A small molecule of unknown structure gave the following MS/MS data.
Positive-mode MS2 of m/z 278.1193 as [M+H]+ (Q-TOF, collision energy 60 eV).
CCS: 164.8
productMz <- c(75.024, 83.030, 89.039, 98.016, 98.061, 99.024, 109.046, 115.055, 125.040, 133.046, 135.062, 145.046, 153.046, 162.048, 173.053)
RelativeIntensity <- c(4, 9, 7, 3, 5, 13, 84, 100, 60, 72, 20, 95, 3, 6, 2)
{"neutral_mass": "277.1114", "precursor_ion": "C15H17FNO3+", "fragments": "162.048 C10H7FO+; 145.046 C10H6F+; 135.062 C9H8F+; 133.046 C9H6F+; 109.046 C7H6F+", "diagnostic_ions": "109.046 = fluorobenzyl", "formula": "C15H16FNO3", "rdbe": "8", "groups": "carboxylic acid; amide; benzene ring; pyrrolidine; aryl fluoride", "smiles": "O=C(O)C1CCN(C(=O)C2CC2c2cccc(F)c2)C1"}
